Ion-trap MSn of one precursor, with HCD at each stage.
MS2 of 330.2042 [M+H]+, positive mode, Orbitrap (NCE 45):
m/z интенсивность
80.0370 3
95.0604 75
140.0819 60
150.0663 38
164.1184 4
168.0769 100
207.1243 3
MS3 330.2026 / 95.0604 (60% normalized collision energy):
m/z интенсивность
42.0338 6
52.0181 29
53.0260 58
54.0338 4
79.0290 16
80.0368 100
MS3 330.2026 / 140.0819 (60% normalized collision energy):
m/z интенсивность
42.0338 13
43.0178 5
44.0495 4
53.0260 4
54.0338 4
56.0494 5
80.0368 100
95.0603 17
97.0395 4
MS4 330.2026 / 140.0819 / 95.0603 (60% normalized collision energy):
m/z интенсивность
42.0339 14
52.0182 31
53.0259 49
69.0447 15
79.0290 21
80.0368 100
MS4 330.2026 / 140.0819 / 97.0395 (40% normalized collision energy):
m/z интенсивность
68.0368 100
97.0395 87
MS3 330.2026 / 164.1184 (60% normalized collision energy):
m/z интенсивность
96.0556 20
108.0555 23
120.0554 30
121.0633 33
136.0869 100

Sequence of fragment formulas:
C16H24N7O+, minus C11H17N5O gives C5H7N2+
C16H24N7O+, minus C7H10N4O gives C9H14N3+
Formula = C16H23N7O
Smiles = c1(C2CCCN(C(=O)c3cnc(N(C)C)cn3)C2)nncn1CC
Name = 5-[3-(4-ethyl-4H-1,2,4-triazol-3-yl)piperidine-1-carbonyl]-N,N-dimethylpyrazin-2-amine
